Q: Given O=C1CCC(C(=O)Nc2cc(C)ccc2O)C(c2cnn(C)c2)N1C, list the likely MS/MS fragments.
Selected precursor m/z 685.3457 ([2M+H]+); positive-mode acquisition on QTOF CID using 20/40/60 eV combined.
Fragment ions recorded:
msms <- data.frame(mz = c(178.098, 189.067, 192.114, 220.109, 343.177),
  RelativeIntensity = c(12, 6, 5, 100, 46),
  ion = c("C9H12N3O+", "C10H9N2O2+", "C10H14N3O+", "C11H14N3O2+", "C18H23N4O3+"))
